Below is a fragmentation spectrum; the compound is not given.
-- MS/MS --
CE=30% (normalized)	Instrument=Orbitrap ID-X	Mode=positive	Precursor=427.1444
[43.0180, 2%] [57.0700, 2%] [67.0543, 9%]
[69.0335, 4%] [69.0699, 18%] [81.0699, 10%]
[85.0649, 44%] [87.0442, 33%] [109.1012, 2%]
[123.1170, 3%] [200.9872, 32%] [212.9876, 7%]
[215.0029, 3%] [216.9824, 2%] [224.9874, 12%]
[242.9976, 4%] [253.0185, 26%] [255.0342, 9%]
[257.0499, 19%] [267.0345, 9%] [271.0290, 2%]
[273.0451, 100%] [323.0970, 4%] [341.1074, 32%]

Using [M+H]+, the arithmetic 427.1444 - 1.0073 gives 426.1371 Da for M.
At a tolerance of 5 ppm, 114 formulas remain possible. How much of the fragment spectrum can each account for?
C16H25F2N2O7P +0.9 ppm, 100%
C22H28Cl2O4 +1.5 ppm, 100%
C13H24ClFN8O3S +1.5 ppm, 98%
Tied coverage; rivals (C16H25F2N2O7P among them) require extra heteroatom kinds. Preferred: C22H28Cl2O4, +1.5 ppm, RDBE 8.
Consistent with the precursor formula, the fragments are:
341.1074 C18H23Cl2O2+, loss of C4H6O2
273.0451 C13H15Cl2O2+, loss of C9H14O2
257.0499 C13H15Cl2O+, loss of C9H14O3
253.0185 C13H11Cl2O+, loss of C9H18O3
224.9874 C11H7Cl2O+, loss of C11H22O3
200.9872 C9H7Cl2O+, loss of C13H22O3
87.0442 C4H7O2+, loss of C18H22Cl2O2
81.0699 C6H9+, loss of C16H20Cl2O4
69.0699 C5H9+, loss of C17H20Cl2O4
This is DCPIB (C22H28Cl2O4): CCCCC1(C2CCCC2)Cc2cc(OCCCC(=O)O)c(Cl)c(Cl)c2C1=O
Class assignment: Indanes / Indanones
